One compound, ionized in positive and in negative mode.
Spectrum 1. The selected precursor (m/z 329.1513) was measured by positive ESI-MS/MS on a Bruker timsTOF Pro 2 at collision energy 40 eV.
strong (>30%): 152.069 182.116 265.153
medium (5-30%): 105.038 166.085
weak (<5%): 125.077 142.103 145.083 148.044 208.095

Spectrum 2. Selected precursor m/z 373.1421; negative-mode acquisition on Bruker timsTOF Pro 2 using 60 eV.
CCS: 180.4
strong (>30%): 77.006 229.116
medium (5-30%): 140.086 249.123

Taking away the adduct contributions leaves 328.1440 from 329.1513 as [M+H]+, 328.1439 from 373.1421 as [M+HCOO]-.
Which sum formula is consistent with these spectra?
C13H23F3N2O2S
Can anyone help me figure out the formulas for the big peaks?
from the [M+HCOO]- precursor, 249.123 C11H19F2N2S-; 229.116 C11H15F2N2O-; 140.086 C8H11FN-; 77.006 C2H5OS-
Inferred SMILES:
CC(CS(C)=O)NC(=O)N1CCC(C(F)(F)F)C(C)(C)C1
